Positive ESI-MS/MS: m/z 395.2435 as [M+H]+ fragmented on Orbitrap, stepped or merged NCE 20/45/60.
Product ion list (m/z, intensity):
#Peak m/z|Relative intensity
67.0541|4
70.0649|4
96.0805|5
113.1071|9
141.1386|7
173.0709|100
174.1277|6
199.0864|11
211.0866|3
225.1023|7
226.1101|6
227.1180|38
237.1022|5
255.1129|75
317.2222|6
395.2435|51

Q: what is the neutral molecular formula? C23H30N4O2. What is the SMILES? O=C(C1CCN(c2ccc3cccc(O)c3n2)CC1)N1CCC(N2CCCC2)C1.
